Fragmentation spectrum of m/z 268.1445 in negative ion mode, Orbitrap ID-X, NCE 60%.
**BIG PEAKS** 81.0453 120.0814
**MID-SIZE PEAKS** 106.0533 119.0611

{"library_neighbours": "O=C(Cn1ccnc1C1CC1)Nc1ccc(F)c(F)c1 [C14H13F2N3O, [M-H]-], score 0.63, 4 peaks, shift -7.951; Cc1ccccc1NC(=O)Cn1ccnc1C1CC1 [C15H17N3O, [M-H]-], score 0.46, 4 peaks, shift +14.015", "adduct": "[M-H]-", "candidate_formulas": "C11H19F4N3 (+1.0 ppm), C8H23N5O3S (-1.4 ppm), C16H19N3O (-3.8 ppm), C10H24ClN3O3 (+4.3 ppm); 7 CHNOPSFCl formulas within 5 ppm", "formula": "C16H19N3O", "fragments": "120.0814 C8H10N-; 119.0611 C7H7N2-; 106.0533 C6H6N2-; 81.0453 C4H5N2-", "name": "rac-(1R,2R)-N-(3,4-dimethylphenyl)-2-(1-methyl-1H-imidazol-5-yl)cyclopropane-1-carboxamide", "smiles": "Cc1ccc(NC(=O)C2CC2c2cncn2C)cc1C"}
